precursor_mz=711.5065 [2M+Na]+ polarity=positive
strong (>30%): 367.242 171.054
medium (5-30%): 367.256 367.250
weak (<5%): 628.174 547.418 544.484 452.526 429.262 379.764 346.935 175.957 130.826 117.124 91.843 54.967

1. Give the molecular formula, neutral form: C20H32N4O
2. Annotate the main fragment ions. 171.054 C8H8N2NaO+
3. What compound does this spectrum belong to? 1-[1-(cyclohexylmethyl)piperidin-4-yl]-3-[(3-methylpyridin-2-yl)methyl]urea
4. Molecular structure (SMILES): Cc1cccnc1CNC(=O)NC1CCN(CC2CCCCC2)CC1
5. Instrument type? Bruker timsTOF Pro 2
6. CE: stepped 20/40/60 eV
7. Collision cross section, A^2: 287.2
